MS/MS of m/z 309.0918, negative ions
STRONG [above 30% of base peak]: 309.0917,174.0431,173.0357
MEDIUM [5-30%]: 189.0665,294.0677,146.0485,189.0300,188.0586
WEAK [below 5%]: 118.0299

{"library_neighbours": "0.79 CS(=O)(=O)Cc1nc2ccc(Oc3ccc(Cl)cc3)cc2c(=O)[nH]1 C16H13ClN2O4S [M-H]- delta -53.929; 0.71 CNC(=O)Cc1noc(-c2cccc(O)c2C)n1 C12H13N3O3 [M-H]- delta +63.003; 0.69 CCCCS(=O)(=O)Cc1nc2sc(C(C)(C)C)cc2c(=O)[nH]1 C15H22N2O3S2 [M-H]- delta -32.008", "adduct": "[M-H]-", "candidate_formulas": "C14H18N2O4S (+1.1 ppm), C8H19N6O3PS (+4.5 ppm), C15H19O5P (+6.7 ppm), C16H16F2O4 (-8.3 ppm); 56 CHNOPSFCl formulas within 10 ppm", "formula": "C14H18N2O4S", "rdbe": "7", "smiles": "O=c1[nH]c(CS(=O)(=O)CCCC)nc2ccc(OC)cc12", "instrument": "Bruker timsTOF Pro 2", "collision_energy": "stepped 20/40/60 eV", "ccs": "172.3"}
